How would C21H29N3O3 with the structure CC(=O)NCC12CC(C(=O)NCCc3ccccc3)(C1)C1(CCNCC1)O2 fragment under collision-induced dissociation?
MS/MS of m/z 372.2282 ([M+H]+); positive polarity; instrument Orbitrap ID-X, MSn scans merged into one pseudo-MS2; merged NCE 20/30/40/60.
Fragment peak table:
strong (>30%): 91.054 [C7H7+] 105.070 [C8H9+] 117.070 119.085 134.096 [C9H12N+] 146.096 [C10H12N+] 162.091 [C10H12NO+] 174.091 [C11H12NO+] 178.123 [C11H16NO+] 233.129 [C13H17N2O2+] 266.154 [C18H20NO+] 325.191 [C20H25N2O2+] 354.217 [C21H28N3O2+] 372.228 [C21H30N3O3+]
medium (5-30%): 191.118 [C11H15N2O+] 343.201 [C20H27N2O3+]
